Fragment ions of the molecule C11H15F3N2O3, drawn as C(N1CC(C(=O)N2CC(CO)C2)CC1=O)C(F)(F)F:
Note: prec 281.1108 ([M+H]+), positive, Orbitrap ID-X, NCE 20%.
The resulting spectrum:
strong (>30%): 170.081 [C8H12NO3+] 281.111 [C11H16F3N2O3+]
medium (5-30%): 70.065 [C4H8N+] 88.076 [C4H10NO+] 112.037 [C3H5F3N+] 142.086 [C7H12NO2+]
weak (<5%): 100.039 [C4H6NO2+] 223.069 [C8H10F3N2O2+]
